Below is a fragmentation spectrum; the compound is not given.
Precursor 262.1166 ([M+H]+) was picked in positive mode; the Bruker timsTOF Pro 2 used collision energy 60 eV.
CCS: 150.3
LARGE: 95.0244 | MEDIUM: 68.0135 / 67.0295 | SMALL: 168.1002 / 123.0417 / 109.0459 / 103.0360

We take [M+H]+, so the intact neutral weighs 262.1166 - 1.0073 = 261.1093 Da.
Mass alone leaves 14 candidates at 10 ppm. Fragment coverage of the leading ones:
C11H14F3N3O +1.6 ppm, 100%
C9H11N9O +2.6 ppm, 99%
C8H15N5O5 +7.7 ppm, 99%
C13H15N3O3 -7.7 ppm, 99%
Both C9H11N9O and C11H14F3N3O rationalize the MS/MS pattern to the same extent, and the correct formula is C11H14F3N3O (+1.6 ppm, RDBE 5).
Consistent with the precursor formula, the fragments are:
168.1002 C7H13F3N+, loss of C4H2N2O
95.0244 C4H3N2O+, loss of C7H12F3N
68.0135 C3H2NO+, loss of C8H13F3N2
67.0295 C3H3N2+, loss of C8H12F3NO
On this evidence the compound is 1-(1H-imidazole-5-carbonyl)-3-(2,2,2-trifluoroethyl)piperidine (C11H14F3N3O), SMILES O=C(c1cnc[nH]1)N1CCCC(CC(F)(F)F)C1.
